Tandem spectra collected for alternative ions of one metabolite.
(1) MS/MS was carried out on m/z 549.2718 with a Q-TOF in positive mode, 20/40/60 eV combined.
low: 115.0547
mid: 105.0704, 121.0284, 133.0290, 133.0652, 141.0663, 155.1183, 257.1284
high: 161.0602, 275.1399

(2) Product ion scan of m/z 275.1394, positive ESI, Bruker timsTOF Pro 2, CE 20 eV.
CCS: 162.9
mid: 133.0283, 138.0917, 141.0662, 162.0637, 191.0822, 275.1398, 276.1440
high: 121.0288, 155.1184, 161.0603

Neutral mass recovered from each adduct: 274.1323 from 549.2718 as [2M+H]+, 274.1321 from 275.1394 as [M+H]+.
Formula: C15H18N2O3
Fragments: from the [M+H]+ precursor, 191.0822 C10H11N2O2+, 161.0603 C10H9O2+, 141.0662 C6H9N2O2+, 138.0917 C8H12NO+, 121.0288 C7H5O2+
Smiles: C=CCOc1ccccc1C(=O)NCC1CCC(=O)N1
Name: N-{[(2S)-5-oxopyrrolidin-2-yl]methyl}-2-(prop-2-en-1-yloxy)benzamide
